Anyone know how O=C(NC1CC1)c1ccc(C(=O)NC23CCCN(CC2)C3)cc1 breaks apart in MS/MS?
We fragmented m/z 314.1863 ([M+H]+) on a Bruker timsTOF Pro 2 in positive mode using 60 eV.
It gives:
Dominant: m/z 104.0264 / 110.0969 [C7H12N+] / 160.0764 [C10H10NO+]
Intermediate: m/z 76.0318 [C6H4+] / 77.0394 [C6H5+] / 79.0553 [C6H7+] / 80.0502 [C5H6N+] / 81.0707 [C6H9+] / 82.0656 [C5H8N+] / 94.0657 [C6H8N+] / 95.0735 [C6H9N+] / 105.0705 / 108.0815 [C7H10N+] / 115.0552 / 117.0581 [C8H7N+] / 132.0221 / 132.0810 [C9H10N+] / 133.0660 / 145.0533 [C9H7NO+] / 188.0713 [C11H10NO2+]
CCS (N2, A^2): 192.5
